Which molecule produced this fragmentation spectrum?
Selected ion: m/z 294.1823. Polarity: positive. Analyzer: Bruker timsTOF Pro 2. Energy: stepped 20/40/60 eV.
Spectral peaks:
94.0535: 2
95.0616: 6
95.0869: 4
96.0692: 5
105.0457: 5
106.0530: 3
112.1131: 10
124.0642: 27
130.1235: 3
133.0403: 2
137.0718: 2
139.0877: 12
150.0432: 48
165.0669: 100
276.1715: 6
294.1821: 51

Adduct [M+H]+ -> M = 294.1823 - 1.0073 = 293.1750 Da
There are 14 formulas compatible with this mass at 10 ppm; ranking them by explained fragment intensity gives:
C15H23N3O3 +3.7 ppm, 100%
C10H24ClN7O +6.6 ppm, 86%
C8H23N9OS +1.4 ppm, 74%
C9H24N7O2P +7.2 ppm, 54%
C8H20FN9O2 +9.0 ppm, 54%
Fragment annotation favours C15H23N3O3, with a +3.7 ppm error and RDBE of 6.
MS2 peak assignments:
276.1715 C15H22N3O2+, loss of water (H2O)
165.0669 C8H9N2O2+, loss of C7H15NO
150.0432 C7H6N2O2+, loss of C8H18NO
139.0877 C7H11N2O+, loss of C8H13NO2
124.0642 C6H8N2O+, loss of C9H16NO2
112.1131 C7H14N+, loss of C8H10N2O3
105.0457 C6H5N2+, loss of C9H19NO3
96.0692 C5H8N2+, loss of C10H16NO3
95.0616 C5H7N2+, loss of C10H17NO3
These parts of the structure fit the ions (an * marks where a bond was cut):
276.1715 *C1(CNC(=O)Nc2cc(C)cnc2OC)CCCCC1
165.0669 *C(=O)Nc1cc(C)cnc1OC
139.0877 *Nc1cc(C)cnc1OC
112.1131 *NCC1(*)CCCCC1
All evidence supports C15H23N3O3 with the connectivity COc1ncc(C)cc1NC(=O)NCC1(O)CCCCC1.
